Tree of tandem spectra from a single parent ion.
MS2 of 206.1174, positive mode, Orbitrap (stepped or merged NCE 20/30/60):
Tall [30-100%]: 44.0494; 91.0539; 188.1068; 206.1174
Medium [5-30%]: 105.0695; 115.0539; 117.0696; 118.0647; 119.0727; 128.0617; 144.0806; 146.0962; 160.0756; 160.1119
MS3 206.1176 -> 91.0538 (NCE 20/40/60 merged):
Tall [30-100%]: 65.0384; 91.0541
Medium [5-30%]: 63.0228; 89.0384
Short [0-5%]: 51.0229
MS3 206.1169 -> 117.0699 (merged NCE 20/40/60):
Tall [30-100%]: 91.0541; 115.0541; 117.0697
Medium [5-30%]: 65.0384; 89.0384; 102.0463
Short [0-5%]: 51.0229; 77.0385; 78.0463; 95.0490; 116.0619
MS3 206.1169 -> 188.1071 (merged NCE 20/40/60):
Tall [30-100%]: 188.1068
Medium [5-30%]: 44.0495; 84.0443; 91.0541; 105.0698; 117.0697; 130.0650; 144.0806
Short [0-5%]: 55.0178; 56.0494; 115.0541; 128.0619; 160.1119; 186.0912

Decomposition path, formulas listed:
C12H16NO2+ -(C5H9NO2)-> C7H7+
C12H16NO2+ -(C3H7NO2)-> C9H9+
C12H16NO2+ -(H2O)-> C12H14NO+
Q: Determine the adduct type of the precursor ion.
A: [M+H]+
Q: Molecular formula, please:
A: C12H15NO2
Q: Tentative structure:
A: O=C(O)C1CNCC(c2ccccc2)C1
